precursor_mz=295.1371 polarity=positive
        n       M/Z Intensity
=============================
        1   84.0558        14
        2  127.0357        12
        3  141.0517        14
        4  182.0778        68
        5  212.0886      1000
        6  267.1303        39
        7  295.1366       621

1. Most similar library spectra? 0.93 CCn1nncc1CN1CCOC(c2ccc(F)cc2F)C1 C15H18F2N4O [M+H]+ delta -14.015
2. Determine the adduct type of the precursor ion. [M+H]+
3. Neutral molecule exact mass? 294.1292
4. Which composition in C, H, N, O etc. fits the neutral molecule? C14H16F2N4O
5. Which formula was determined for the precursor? C14H17F2N4O+
6. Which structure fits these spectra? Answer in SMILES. Cn1nncc1CN1CCOC(c2ccc(F)cc2F)C1
7. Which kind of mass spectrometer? Bruker timsTOF Pro 2
8. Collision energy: 20 eV
9. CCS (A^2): 169.1
